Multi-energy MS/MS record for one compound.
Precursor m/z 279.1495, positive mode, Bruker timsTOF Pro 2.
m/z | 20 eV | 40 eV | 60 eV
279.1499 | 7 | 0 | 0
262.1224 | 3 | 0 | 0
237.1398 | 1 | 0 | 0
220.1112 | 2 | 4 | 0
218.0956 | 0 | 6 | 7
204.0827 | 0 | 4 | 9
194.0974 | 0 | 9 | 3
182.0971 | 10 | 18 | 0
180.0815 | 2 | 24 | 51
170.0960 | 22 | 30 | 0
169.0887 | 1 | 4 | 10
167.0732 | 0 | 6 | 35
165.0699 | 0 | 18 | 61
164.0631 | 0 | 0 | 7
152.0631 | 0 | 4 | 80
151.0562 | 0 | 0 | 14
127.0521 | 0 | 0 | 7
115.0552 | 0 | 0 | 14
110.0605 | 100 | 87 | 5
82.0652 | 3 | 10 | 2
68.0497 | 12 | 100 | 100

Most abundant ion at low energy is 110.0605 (C6H8NO+); at high energy it is 68.0497 (C4H6N+).
Adduct: [M+H]+
Fragments: 182.0971 C13H12N+, 180.0815 C13H10N+, 170.0960 C12H12N+, 167.0732 C12H9N+, 165.0699 C13H9+, 152.0631 C12H8+, 151.0562 C12H7+, 110.0605 C6H8NO+
Formula: C18H18N2O
Smiles: Cc1noc(C)c1CNc1ccccc1-c1ccccc1
